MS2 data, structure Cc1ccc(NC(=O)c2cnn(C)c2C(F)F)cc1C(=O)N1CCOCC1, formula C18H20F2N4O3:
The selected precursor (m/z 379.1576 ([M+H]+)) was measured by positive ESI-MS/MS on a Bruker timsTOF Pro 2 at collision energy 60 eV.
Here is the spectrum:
70.029 (3), 77.039 (2), 79.054 (3), 109.039 (5), 132.045 (2), 142.065 (3), 155.061 (2), 159.037 (100), 169.076 (5), 181.064 (2), 196.087 (9), 201.069 (2), 209.059 (3), 224.082 (8), 226.098 (9), 244.089 (4), 252.076 (4)
CCS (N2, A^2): 192.6
